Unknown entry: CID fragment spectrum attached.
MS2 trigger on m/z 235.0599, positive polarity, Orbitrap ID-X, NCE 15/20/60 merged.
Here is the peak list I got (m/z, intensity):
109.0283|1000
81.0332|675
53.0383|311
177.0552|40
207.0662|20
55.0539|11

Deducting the [M+H]+ adduct from the precursor gives 235.0599 - 1.0073 = 234.0526 Da.
5 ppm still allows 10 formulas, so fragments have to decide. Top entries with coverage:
C10H12F2O2S +0.1 ppm, 99%
C12H10O5 -0.9 ppm, 99%
C7H11ClN4O3 +2.8 ppm, 99%
Candidate C12H10O5 preferred (-0.9 ppm, RDBE 8); candidates such as C10H12F2O2S achieve the same coverage only with more heteroatom kinds.
Which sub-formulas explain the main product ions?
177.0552 C10H9O3+, loss of C2H2O2
109.0283 C6H5O2+, loss of C6H6O3
81.0332 C5H5O+, loss of C7H6O4
53.0383 C4H5+, loss of C8H6O5
Identified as Cirsiumaldehyde (C12H10O5); SMILES: O=Cc1ccc(COCc2ccc(C=O)o2)o1
What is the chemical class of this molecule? Organic oxygen compounds / Organooxygen compounds
